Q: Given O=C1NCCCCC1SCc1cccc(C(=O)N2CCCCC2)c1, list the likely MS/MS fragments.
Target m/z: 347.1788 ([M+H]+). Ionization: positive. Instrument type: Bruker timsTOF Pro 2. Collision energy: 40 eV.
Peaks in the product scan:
82.065 / 5.1
91.054 / 19.2
119.050 / 100.0
146.060 / 16.1
149.006 / 29.6
186.092 / 6.3
191.053 / 6.4
191.090 / 11.0
200.108 / 14.7
234.096 / 20.3
236.110 / 4.0
262.090 / 14.4
